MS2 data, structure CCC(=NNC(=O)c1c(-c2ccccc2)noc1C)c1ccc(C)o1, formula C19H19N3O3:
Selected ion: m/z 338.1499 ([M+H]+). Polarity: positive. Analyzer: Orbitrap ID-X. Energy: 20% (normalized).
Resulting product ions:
# Intense [> 30 %]
121.065 [C8H9O+] / 144.044 [C9H6NO+] / 338.150 [C19H20N3O3+]
# Moderate [5–30 %]
136.076 [C8H10NO+] / 186.055 [C11H8NO2+] / 256.108 [C14H14N3O2+]
# Faint [≤ 5 %]
109.065 / 160.076 [C10H10NO+] / 179.081 [C9H11N2O2+] / 218.092 [C11H12N3O2+] / 296.139 [C17H18N3O2+]
